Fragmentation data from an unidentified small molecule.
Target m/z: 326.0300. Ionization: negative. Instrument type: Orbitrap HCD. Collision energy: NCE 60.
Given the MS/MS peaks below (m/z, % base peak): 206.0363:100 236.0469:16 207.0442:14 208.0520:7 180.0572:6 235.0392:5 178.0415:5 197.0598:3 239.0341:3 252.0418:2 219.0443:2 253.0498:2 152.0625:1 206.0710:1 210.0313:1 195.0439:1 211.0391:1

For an [M-H]- ion, the uncharged species has mass 326.0300 + 1.0073 = 327.0373 Da.
Candidates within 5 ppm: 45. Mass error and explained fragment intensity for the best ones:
C14H11F2NO4S -1.3 ppm, 97%
C8H12F2N5O3PS +1.9 ppm, 95%
C16H9NO7 -1.9 ppm, 96%
C17H10FNO3S +2.2 ppm, 95%
C8H11ClFN5O6 -2.8 ppm, 94%
Rather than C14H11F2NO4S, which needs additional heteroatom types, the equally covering C16H9NO7 is selected (-1.9 ppm, RDBE 13).
Observed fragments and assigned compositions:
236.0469 C15H8O3-, loss of CNO4
235.0392 C15H7O3-, loss of CHNO4
208.0520 C14H8O2-, loss of C2NO5
207.0442 C14H7O2-, loss of C2HNO5
206.0363 C14H6O2-, loss of C2H2NO5
Structural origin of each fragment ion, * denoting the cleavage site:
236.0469 *c1cc2c(c3c1c(*)cc1ccc(O)cc13)OCO2
235.0392 *c1cc2c(c3c1c(*)cc1ccc(O)cc13)OCO2
Answer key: Aristolochic acid C (C16H9NO7); SMILES c12c(C(=O)O)cc3c(c1c1cc(O)ccc1cc2[N+](=O)[O-])OCO3
Ontology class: Benzenoids / Phenanthrenes and derivatives
